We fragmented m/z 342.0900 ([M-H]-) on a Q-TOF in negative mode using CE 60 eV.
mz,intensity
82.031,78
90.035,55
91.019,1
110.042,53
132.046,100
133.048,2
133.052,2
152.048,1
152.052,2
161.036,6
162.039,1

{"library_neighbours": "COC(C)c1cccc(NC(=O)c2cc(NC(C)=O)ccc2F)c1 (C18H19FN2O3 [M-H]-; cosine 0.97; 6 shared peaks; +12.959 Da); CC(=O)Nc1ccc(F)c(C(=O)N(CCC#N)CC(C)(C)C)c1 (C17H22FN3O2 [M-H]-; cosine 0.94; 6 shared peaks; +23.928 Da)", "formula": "C17H14FN3O4", "fragments": "161.036 C8H5N2O2-, 110.042 C6H5FN-, 90.035 C6H4N-", "name": "5-acetamido-2-fluoro-N-(3-methyl-2-oxo-2,3-dihydro-1,3-benzoxazol-6-yl)benzamide", "smiles": "CC(=O)Nc1ccc(F)c(C(=O)Nc2ccc3c(c2)oc(=O)n3C)c1"}
